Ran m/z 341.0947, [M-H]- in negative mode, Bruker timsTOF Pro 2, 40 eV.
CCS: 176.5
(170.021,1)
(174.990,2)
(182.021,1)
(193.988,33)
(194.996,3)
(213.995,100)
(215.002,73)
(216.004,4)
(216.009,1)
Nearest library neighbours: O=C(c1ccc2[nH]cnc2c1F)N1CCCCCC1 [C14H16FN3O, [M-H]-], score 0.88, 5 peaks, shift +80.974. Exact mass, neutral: 342.1014. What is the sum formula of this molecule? C16H17F3N2OS. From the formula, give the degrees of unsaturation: 8. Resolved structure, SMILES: FC(F)(F)c1cc(SCC(=O)N2CCC(C)CC2)ccc1C#N.
